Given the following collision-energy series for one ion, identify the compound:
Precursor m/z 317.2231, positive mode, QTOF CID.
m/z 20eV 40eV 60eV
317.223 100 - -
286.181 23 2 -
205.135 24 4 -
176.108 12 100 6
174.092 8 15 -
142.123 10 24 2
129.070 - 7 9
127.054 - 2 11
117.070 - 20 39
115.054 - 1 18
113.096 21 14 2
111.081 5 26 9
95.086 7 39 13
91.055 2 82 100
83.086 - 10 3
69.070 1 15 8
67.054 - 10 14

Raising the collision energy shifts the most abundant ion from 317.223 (C19H29N2O2+) to 91.055 (C7H7+).
Question: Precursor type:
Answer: [M+H]+
Question: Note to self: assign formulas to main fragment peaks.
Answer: 286.181 C18H24NO2+; 205.135 C12H17N2O+; 176.108 C11H14NO+; 174.092 C11H12NO+; 142.123 C8H16NO+; 127.054 C10H7+; 117.070 C9H9+; 115.054 C9H7+
Question: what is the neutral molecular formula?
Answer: C19H28N2O2
Question: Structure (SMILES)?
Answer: CC(NCC1CC(=O)N(C)C1c1ccccc1)C1CCOCC1
